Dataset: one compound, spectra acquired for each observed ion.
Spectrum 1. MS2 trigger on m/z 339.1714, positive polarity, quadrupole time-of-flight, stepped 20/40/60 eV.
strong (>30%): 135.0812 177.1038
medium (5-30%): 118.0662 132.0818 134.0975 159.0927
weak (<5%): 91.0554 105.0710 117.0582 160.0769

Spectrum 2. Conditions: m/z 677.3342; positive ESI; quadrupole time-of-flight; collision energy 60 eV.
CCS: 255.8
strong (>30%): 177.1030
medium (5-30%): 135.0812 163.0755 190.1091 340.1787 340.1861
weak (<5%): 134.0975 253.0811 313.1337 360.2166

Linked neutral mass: 338.1641 from 339.1714 as [M+H]+, 338.1635 from 677.3342 as [2M+H]+
Formula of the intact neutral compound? C20H22N2O3. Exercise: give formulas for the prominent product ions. from the [2M+H]+ precursor, 177.1030 C10H13N2O+, 163.0755 C10H11O2+, 135.0812 C9H11O+, 134.0975 C9H12N+. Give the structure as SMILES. COc1ccc(CC(=O)N2CC(C)NC(=O)c3ccccc32)c(C)c1.
